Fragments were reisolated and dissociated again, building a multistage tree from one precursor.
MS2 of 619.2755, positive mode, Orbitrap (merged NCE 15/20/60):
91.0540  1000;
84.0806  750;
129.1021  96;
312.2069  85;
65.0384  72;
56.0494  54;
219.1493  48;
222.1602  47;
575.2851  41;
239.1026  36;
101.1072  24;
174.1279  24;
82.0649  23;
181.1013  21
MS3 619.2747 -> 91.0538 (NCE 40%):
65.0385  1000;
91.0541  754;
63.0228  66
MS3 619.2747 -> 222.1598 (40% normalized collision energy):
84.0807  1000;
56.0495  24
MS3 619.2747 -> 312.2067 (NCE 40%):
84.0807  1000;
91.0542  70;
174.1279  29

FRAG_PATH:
C33H39N4O8+ -(C26H32N4O8)-> C7H7+
C33H39N4O8+ -(C21H19NO7)-> C12H20N3O+
C33H39N4O8+ -(C14H13NO7)-> C19H26N3O+
ADDUCT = [M+H]+
FORMULA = C33H38N4O8
SMILES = O=C(CCC(NC(=O)OCc1ccccc1)C(=O)O)NCCCCC(NC(=O)OCc1ccccc1)C(=O)Nc1ccccc1
